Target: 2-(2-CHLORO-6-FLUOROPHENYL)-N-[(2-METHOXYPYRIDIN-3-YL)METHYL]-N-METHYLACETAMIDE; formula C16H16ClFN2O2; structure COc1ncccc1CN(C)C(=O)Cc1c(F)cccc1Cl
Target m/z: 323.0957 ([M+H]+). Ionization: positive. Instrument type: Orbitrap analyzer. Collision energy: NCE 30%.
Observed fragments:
|Product m/z|Rel. Int. (%)|ion|
|---:|---:|---:|
|44.0494|3|C2H6N+|
|94.0648|9|C6H8N+|
|110.0597|30|C6H8NO+|
|122.0597|100|C7H8NO+|
|323.0956|13|C16H17ClFN2O2+|
